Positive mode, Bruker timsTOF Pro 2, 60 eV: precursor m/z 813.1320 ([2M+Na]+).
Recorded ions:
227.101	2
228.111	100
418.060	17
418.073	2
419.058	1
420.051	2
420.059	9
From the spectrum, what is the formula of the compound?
C17H18ClN3O4S
Unsaturation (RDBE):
10
